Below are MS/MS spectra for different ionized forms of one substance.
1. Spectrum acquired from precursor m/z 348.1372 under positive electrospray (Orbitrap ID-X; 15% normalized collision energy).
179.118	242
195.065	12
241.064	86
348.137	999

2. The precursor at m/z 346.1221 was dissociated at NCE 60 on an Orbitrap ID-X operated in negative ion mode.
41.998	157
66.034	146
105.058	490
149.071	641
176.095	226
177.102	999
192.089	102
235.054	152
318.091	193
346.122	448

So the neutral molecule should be 347.1299 from 348.1372 as [M+H]+; 347.1294 from 346.1221 as [M-H]-.
1. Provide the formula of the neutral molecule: C17H21N3O3S
2. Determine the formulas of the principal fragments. from the [M+H]+ precursor, 241.064 C10H13N2O3S+; 179.118 C10H15N2O+
3. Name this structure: 2-ETHYL-N-(3-METHYLPHENYL)-1-OXO-1H,2H,3H,4H,5H-PYRROLO[1,2-A][1,4]DIAZEPINE-8-SULFONAMIDE
4. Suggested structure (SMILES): CCN1CCCn2cc(S(=O)(=O)Nc3cccc(C)c3)cc2C1=O
